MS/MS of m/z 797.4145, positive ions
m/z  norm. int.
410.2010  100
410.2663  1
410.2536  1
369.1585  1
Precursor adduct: [2M+Na]+
What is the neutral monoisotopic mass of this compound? 387.2122
Formula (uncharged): C22H27F2N3O
Q: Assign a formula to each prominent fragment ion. 410.2010 C22H27F2N3NaO+
Instrument: Bruker timsTOF Pro 2
Which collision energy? 60 eV
CCS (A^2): 268.1
